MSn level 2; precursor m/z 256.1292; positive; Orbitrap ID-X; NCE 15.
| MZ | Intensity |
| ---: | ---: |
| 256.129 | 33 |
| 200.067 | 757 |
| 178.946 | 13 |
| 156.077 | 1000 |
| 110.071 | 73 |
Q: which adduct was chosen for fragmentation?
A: [M+H]+
Q: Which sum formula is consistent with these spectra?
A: C11H17N3O4
Q: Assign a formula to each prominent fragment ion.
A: 200.067 C7H10N3O4+; 156.077 C6H10N3O2+; 110.071 C5H8N3+
Q: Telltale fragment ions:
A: 110.071 = histidine immonium
Q: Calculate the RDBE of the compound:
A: 5
Q: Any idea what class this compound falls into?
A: Amino acids, peptides, and analogues
Q: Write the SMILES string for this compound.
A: OC(=O)C(Cc1cnc[nH]1)NC(=O)OC(C)(C)C
Q: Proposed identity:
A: Boc-His-OH
